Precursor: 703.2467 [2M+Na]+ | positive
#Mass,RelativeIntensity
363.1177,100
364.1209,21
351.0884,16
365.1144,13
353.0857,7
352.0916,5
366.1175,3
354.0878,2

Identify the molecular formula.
C16H24N2O2S2
Which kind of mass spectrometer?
Bruker timsTOF Pro 2
Energy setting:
stepped 20/40/60 eV
CCS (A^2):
256.4
